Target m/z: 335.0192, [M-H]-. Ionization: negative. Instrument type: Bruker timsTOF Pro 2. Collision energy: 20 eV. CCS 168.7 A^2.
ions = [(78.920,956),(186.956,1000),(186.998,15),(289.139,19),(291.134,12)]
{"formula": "C15H14BrFN2O", "diagnostic_ions": "78.920 = bromide", "groups": "amide, benzene ring, pyridine, aryl fluoride, aryl bromide", "smiles": "CC(NC(=O)Cc1ccc(F)cc1Br)c1cccnc1"}
